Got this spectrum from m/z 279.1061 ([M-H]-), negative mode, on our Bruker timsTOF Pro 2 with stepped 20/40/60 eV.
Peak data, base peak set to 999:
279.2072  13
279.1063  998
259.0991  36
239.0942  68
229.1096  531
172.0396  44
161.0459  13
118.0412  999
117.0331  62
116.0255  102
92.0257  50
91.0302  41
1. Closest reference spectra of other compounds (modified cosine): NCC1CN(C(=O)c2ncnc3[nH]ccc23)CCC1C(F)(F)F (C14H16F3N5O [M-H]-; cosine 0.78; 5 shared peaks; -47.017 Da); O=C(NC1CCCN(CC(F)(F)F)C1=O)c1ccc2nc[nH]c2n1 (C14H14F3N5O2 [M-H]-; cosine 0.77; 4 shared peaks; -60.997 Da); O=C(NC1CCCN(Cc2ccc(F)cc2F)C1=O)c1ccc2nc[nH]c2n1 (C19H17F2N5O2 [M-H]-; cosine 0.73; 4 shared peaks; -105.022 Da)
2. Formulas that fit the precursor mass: C13H14F2N4O (-0.7 ppm), C15H18ClFN2 (-3.1 ppm), C10H21ClN4OS (+3.3 ppm), C15H17FO4 (+8.2 ppm), C12H22Cl2N2O (+8.8 ppm); 24 CHNOPSFCl formulas within 10 ppm
3. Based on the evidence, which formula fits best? C13H14F2N4O
4. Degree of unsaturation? 8
5. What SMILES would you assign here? CC1(C)C(CNC(=O)c2ncnc3[nH]ccc23)C1(F)F
6. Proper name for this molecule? N-[(2,2-difluoro-3,3-dimethylcyclopropyl)methyl]-7H-pyrrolo[2,3-d]pyrimidine-4-carboxamide
